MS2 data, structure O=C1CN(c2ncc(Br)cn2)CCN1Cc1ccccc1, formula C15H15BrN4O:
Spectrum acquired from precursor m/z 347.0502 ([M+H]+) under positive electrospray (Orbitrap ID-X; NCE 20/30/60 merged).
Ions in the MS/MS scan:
intense (>30%) | 91.054 [C7H7+]
moderate (5-30%) | 213.998 [C7H9BrN3+]; 254.988 [C8H8BrN4O+]; 347.051 [C15H16BrN4O+]
faint (<5%) | 319.055 [C14H16BrN4+]; 65.038
